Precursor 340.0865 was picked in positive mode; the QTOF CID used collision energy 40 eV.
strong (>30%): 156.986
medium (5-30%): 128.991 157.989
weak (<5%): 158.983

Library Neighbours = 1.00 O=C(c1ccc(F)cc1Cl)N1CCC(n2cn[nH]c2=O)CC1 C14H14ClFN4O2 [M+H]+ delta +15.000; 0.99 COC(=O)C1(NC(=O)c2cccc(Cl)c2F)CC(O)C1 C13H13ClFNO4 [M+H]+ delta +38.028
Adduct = [M+H]+
Candidate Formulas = C15H15ClFN3O3 (+1.8 ppm), C13H14FN5O3S (-2.7 ppm), C21H10FN3O (-4.6 ppm), C10H15ClF5N3O2 (+5.7 ppm), C13H17N5O2S2 (-9.3 ppm); 89 CHNOPSFCl formulas within 10 ppm
Formula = C15H15ClFN3O3
Rdbe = 9
Smiles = O=C(NCc1nnc(C2CCCOC2)o1)c1ccc(F)cc1Cl
